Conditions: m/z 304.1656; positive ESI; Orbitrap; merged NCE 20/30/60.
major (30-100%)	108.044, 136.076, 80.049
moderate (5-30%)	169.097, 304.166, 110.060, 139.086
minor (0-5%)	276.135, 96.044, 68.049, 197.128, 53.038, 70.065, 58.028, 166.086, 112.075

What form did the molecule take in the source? [M+H]+. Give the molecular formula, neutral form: C16H21N3O3. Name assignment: 2-(3,5-DIMETHYL-1,2-OXAZOL-4-YL)-N-[(2-ETHOXYPYRIDIN-3-YL)METHYL]-N-METHYLACETAMIDE. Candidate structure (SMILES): CCOc1ncccc1CN(C)C(=O)Cc1c(C)noc1C.
